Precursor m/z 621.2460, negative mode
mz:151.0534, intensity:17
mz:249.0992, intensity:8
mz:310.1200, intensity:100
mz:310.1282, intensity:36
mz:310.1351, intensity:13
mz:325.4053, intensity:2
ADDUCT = [2M-H]-
FORMULA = C17H17N3O3
FRAGMENTS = 310.1200 C17H16N3O3-
SMILES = c1cccc2c1CN(C(=O)c1cc(C)[nH]c(=O)c1)C(C(N)=O)C2
NAME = (3S)-2-(2-hydroxy-6-methylpyridine-4-carbonyl)-1,2,3,4-tetrahydroisoquinoline-3-carboxamide
INSTRUMENT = Bruker timsTOF Pro 2
COLLISION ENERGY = 20/40/60 eV combined
CCS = 244.9
